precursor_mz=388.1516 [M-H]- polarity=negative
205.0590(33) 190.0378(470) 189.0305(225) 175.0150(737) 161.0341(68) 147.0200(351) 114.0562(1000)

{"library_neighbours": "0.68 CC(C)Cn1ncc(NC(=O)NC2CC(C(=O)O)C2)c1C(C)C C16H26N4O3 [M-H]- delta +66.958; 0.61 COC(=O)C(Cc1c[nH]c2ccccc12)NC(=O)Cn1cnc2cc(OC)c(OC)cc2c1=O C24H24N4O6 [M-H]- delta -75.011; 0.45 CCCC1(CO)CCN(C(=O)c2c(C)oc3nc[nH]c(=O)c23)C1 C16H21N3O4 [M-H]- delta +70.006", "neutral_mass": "389.1587", "formula": "C19H23N3O6", "precursor_ion": "C19H22N3O6-", "rdbe": "10", "smiles": "COc1cc2ncn(CCCC(=O)N3CCCC3C(=O)O)c(=O)c2cc1OC", "instrument": "Bruker timsTOF Pro 2", "collision_energy": "60 eV", "ccs": "200.2"}
